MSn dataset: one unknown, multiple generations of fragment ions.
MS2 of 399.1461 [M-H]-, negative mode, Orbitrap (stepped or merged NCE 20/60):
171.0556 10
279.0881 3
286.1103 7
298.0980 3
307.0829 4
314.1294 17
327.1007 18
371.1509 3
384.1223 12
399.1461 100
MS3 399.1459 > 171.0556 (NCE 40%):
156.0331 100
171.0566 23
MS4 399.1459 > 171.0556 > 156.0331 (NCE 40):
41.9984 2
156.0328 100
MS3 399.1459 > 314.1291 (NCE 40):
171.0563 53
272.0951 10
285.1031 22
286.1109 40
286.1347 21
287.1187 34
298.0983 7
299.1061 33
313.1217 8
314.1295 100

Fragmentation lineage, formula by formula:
C23H19N4O3- -(C3H3NO2)-> C20H16N3O-
Question: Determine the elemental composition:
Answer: C23H20N4O3
Question: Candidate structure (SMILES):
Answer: CN1C(=O)C(c2c(-c3ccccc3)[nH]c3c2c(=O)n(C)c(=O)n3C)c2ccccc21
